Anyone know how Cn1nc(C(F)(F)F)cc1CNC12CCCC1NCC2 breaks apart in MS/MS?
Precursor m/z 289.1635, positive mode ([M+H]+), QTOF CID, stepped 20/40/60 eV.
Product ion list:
strong (>30%): 110.097 [C7H12N+] 163.048 [C6H6F3N2+] 289.164 [C13H20F3N4+]
medium (5-30%): 82.066 [C5H8N+] 260.138 [C12H17F3N3+] 81.070 [C6H9+] 180.075 [C6H9F3N3+] 272.137 [C13H17F3N3+] 131.042 [C5H5F2N2+]
weak (<5%): 110.021 108.081 [C7H10N+] 151.048 [C5H6F3N2+] 79.054 [C6H7+] 93.071 [C7H9+] 269.156 [C13H19F2N4+] 77.038 [C6H5+] 80.050 [C5H6N+]
Collision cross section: 160.0
